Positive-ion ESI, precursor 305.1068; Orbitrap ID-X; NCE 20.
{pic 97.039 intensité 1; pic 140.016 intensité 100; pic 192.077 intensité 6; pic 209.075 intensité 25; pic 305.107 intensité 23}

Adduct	[M+H]+
Neutral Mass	304.0994
Candidate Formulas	C14H16N4O2S (+0.4 ppm), C10H19ClF2N2O4 (-2.0 ppm), C9H17ClN8S (+3.2 ppm), C9H11F3N8O (-4.2 ppm); 26 CHNOPSFCl formulas within 5 ppm
Formula	C14H16N4O2S
Precursor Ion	C14H17N4O2S+
Rdbe	9
Smiles	C1(Oc2cnccn2)CCN(C(=O)c2sc(C)nc2C)C1
